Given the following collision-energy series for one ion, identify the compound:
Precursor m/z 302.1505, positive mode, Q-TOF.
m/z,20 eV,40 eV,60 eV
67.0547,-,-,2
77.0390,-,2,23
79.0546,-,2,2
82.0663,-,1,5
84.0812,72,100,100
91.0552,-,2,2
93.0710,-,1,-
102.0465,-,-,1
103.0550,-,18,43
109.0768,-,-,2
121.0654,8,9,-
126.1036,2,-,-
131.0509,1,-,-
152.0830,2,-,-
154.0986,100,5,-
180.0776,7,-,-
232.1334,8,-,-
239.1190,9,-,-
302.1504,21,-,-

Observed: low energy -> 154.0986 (C7H12N3O+) base peak; high energy -> 84.0812 (C5H10N+) base peak.
Precursor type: [M+H]+. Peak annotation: 154.0986 C7H12N3O+; 103.0550 C8H7+; 84.0812 C5H10N+; 77.0390 C6H5+. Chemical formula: C16H19N3O3. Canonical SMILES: O=C(C(O)Cc1ccccc1)N1CCCCC1c1ncon1.
